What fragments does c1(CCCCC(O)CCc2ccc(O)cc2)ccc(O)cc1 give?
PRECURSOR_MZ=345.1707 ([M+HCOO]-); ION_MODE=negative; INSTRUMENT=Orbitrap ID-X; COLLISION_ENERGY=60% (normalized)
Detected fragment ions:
m/z 44.9978: 100
m/z 93.0346: 29 C6H5O-
m/z 106.0422: 55 C7H6O-
m/z 121.0656: 56 C8H9O-
m/z 177.0916: 81 C11H13O2-
m/z 299.1641: 33 C19H23O3-
